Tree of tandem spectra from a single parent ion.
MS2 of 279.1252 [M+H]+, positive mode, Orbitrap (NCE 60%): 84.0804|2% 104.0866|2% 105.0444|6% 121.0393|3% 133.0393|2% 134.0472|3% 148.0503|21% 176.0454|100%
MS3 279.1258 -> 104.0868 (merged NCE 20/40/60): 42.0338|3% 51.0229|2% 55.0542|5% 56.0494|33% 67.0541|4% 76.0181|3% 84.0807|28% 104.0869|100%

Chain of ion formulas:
C13H16FN4O2+ -(C8H5N3O2)-> C5H11FN+
What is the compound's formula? C13H15FN4O2
Structure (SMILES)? O=C1NCc2cc(NC(=O)N3CCCC(F)C3)cnc21
